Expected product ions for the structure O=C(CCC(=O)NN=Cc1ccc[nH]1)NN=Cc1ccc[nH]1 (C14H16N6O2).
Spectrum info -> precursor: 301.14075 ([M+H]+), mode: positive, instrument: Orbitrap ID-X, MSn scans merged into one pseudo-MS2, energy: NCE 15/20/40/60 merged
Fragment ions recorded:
**high (>30%)** 93.04453 [C5H5N2+]; 192.07663 [C9H10N3O2+]
**mid (5-30%)** 56.04938 [C3H6N+]; 66.03369 [C4H4N+]; 68.04926 [C4H6N+]; 100.03909 [C4H6NO2+]; 103.05402; 110.07100 [C5H8N3+]; 120.08055; 140.03402; 174.06620 [C9H8N3O+]; 283.10799 [C14H13N5O2+]
**low (<5%)** 43.02904 [CH3N2+]; 55.01773 [C3H3O+]; 77.03848; 95.04902; 125.03434 [C5H5N2O2+]; 146.07114 [C8H8N3+]; 181.06076; 182.04470
